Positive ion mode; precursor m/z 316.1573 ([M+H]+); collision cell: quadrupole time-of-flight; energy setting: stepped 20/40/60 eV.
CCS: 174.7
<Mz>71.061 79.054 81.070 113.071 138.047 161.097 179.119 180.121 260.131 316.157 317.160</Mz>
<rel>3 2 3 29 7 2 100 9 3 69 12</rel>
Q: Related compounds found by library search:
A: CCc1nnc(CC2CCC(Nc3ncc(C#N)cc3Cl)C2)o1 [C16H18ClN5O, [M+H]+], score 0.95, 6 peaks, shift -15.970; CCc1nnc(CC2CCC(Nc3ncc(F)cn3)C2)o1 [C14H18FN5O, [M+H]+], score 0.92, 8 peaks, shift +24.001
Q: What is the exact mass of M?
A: 315.1495
Q: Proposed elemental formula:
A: C16H18FN5O
Q: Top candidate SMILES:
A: CCc1nnc(CC2CCC(Nc3ncc(C#N)cc3F)C2)o1
Q: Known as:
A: 6-{[(1S,3R)-3-[(5-ethyl-1,3,4-oxadiazol-2-yl)methyl]cyclopentyl]amino}-5-fluoropyridine-3-carbonitrile
